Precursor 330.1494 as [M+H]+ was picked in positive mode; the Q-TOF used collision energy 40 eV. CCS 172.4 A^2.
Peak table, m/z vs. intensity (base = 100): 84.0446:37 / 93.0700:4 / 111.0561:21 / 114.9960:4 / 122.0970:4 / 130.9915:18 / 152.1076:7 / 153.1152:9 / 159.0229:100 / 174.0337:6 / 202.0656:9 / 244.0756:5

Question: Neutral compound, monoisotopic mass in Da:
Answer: 329.1409
Question: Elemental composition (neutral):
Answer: C14H23N3O4S
Question: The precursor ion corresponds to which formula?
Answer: C14H24N3O4S+
Question: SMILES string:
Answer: CCn1nccc1S(=O)(=O)N1CCOCC1C1CCCC1O
